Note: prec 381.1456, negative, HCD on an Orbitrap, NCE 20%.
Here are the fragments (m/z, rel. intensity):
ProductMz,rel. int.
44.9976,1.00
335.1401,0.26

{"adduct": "[M+HCOO]-", "formula": "C20H20N2O3", "rdbe": "12", "smiles": "CC(C)Oc1ccc(C(=O)NCc2cncc(-c3ccoc3)c2)cc1"}
